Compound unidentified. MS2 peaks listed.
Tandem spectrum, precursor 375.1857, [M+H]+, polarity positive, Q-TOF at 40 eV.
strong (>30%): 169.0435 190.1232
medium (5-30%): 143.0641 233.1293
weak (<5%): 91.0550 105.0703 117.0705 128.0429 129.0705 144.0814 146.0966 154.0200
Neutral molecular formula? C19H26N4O2S
Q: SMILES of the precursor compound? CC(C)c1cnc(NC(=O)NC(CN2CCOCC2)c2ccccc2)s1
